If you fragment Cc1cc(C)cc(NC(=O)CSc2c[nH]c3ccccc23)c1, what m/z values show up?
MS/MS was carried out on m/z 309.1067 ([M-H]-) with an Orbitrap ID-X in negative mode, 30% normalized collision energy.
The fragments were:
| Product m/z | RelativeIntensity |
| :--- | :--- |
| 116.0500 | 487 |
| 147.0141 | 999 |
| 160.0218 | 117 |
| 162.0375 | 91 |
| 188.0167 | 89 |
| 247.1229 | 33 |
| 275.1180 | 138 |
| 309.1058 | 61 |
